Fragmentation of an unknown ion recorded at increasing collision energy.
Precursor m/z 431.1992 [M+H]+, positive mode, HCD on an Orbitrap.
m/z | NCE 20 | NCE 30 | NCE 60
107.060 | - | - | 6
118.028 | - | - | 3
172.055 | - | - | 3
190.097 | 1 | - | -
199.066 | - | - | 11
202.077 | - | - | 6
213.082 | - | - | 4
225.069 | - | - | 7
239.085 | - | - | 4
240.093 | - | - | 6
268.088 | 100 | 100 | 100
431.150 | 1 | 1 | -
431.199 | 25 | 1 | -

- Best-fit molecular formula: C24H23FN6O
- Structure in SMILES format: Cc1nn(-c2ccc(F)cc2)c(-n2cccc2)c1C(=O)N1CCN(c2ccccn2)CC1
- Which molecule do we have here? 1-[1-(4-FLUOROPHENYL)-3-METHYL-5-(1H-PYRROL-1-YL)-1H-PYRAZOLE-4-CARBONYL]-4-(PYRIDIN-2-YL)PIPERAZINE
